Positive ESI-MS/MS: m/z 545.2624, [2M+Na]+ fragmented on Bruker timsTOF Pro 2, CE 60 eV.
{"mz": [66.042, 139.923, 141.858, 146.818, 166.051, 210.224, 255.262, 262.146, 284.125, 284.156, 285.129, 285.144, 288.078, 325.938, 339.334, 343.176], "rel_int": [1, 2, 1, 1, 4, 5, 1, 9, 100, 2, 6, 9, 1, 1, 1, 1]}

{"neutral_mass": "261.1365", "formula": "C15H19NO3", "fragments": "284.125 C15H19NNaO3+, 166.051 C8H8NO3+", "groups": "amide, benzene ring", "smiles": "CC1(C)CCCC1NC(=O)c1ccc2c(c1)OCO2", "name": "N-(2,2-dimethylcyclopentyl)-1,3-dioxaindane-5-carboxamide"}
